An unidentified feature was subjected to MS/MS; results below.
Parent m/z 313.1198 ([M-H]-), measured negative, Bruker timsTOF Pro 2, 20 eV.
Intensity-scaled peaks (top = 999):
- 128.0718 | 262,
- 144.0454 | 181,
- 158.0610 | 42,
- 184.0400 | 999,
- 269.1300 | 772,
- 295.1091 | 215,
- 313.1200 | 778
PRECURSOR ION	C17H17N2O4-
NEUTRAL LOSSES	CO2 (carbon dioxide) to 269.1300
FORMULA	C17H18N2O4
RDBE	10
GROUPS	carboxylic acid, amide, benzene ring, pyridine, piperidine
SMILES	O=C(O)C1CCCCN1C(=O)Cn1ccc(=O)c2ccccc21
